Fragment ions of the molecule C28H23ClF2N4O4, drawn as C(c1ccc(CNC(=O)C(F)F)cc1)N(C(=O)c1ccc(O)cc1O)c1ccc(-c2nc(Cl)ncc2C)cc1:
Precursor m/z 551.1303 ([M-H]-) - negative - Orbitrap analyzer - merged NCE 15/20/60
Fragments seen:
strong (>30%): 135.0087 91.0186 153.0193
medium (5-30%): 551.1278
